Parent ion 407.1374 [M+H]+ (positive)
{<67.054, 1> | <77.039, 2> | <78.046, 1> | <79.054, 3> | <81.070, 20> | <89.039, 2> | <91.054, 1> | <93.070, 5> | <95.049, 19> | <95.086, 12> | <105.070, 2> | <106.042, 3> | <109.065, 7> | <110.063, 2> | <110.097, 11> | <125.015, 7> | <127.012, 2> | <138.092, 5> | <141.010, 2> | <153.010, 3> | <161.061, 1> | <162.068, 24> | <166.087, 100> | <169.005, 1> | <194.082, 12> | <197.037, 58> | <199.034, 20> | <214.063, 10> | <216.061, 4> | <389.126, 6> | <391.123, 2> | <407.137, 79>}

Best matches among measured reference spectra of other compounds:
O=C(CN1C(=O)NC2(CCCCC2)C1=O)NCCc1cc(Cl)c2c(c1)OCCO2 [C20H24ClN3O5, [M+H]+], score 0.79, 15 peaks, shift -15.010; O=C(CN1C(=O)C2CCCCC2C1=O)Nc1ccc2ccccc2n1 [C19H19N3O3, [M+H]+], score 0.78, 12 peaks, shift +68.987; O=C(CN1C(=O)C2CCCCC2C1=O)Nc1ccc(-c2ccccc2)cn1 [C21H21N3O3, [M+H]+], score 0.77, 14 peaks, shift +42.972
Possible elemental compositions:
C20H23ClN2O5 (+1.4 ppm), C19H18N8OS (-5.7 ppm), C10H27ClN8O3S2 (-8.6 ppm); 177 CHNOPSFCl formulas within 10 ppm
Chemical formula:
C20H23ClN2O5
Which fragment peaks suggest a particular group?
125.015 = chlorobenzyl
double_bond_equivalents:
10
Translate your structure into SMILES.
O=C(CN1C(=O)C2CCCCC2C1=O)NCCc1cc(Cl)c2c(c1)OCCO2
Instrument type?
Bruker timsTOF Pro 2
Which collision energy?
20/40/60 eV combined
Collision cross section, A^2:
187.3
